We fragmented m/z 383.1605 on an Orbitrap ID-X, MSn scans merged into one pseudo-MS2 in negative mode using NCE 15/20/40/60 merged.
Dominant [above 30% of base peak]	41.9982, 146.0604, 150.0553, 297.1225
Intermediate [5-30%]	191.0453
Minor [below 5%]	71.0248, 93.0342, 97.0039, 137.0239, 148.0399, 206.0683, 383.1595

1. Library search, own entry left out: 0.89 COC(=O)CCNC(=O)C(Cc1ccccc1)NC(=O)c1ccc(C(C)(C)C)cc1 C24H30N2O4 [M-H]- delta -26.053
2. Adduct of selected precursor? [M-H]-
3. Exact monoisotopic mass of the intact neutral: 384.1685
4. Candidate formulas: C11H22F2N8O5 (-0.9 ppm), C21H24N2O5 (-1.9 ppm), C12H23F3N8OS (+2.6 ppm); 45 CHNOPSFCl formulas within 5 ppm
5. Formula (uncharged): C21H24N2O5
6. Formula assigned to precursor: C21H23N2O5-
7. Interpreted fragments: 297.1225 C17H17N2O3-; 150.0553 C8H8NO2-; 146.0604 C9H8NO-; 93.0342 C6H5O-; 41.9982 CNO-
8. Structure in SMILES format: COC(=O)CCNC(=O)C(Cc1ccccc1)NC(=O)c1ccc(OC)cc1
